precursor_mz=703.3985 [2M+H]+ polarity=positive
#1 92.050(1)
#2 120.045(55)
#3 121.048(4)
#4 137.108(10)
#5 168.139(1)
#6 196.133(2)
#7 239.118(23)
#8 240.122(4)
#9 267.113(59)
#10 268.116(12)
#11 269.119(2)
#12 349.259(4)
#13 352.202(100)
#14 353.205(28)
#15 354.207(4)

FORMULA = C21H25N3O2
FRAGMENTS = 352.202 C21H26N3O2+, 267.113 C16H15N2O2+, 239.118 C15H15N2O+, 120.045 C7H6NO+
SMILES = O=C(CN(C(=O)c1ccc(C)nc1)c1ccc(C)cc1)N1CCCCC1
NAME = 6-methyl-N-(4-methylphenyl)-N-[2-oxo-2-(piperidin-1-yl)ethyl]pyridine-3-carboxamide
INSTRUMENT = Bruker timsTOF Pro 2
COLLISION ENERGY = stepped 20/40/60 eV
CCS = 270.2
